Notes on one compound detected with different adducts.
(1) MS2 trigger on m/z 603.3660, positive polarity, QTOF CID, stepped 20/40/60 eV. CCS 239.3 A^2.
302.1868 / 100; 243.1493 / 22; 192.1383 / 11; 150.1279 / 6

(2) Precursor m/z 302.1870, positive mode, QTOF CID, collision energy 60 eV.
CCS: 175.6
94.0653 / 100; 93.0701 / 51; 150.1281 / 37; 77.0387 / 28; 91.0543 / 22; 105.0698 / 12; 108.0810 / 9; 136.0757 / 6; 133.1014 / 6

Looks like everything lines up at 301.1794 from 603.3660 as [2M+H]+; 301.1797 from 302.1870 as [M+H]+ neutral.
Elemental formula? C17H23N3O2. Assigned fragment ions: from the [M+H]+ precursor, 150.1281 C10H16N+, 136.0757 C8H10NO+, 133.1014 C10H13+, 108.0810 C7H10N+. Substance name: N-[3-(3-cyclopropyl-1,2,4-oxadiazol-5-yl)adamantan-1-yl]acetamide. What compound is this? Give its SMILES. CC(=O)NC12CC3CC(C1)CC(c1nc(C4CC4)no1)(C3)C2.
